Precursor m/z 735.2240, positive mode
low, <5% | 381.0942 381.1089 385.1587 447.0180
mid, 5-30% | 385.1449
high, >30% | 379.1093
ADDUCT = [2M+Na]+
FORMULA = C19H17FN2O4
INSTRUMENT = Bruker timsTOF Pro 2
COLLISION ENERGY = 40 eV
CCS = 258.2
